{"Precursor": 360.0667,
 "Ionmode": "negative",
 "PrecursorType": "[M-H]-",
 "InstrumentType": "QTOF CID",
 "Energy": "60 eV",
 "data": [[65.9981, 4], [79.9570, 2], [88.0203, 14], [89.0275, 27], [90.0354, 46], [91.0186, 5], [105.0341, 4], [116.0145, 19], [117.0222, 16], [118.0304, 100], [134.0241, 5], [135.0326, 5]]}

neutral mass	361.0732
precursor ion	C16H14N3O5S-
fragments	135.0326 C7H5NO2-; 134.0241 C7H4NO2-; 118.0304 C7H4NO-; 117.0222 C7H3NO-; 116.0145 C7H2NO-; 90.0354 C6H4N-; 89.0275 C6H3N-; 88.0203 C6H2N-
formula	C16H15N3O5S
rdbe	11
groups	amide; aniline nitrogen; nitro; sulfonamide; benzene ring
smiles	c1cccc2c1CC(C(N)=O)N2S(=O)(=O)c1ccc(C)c([N+](=O)[O-])c1
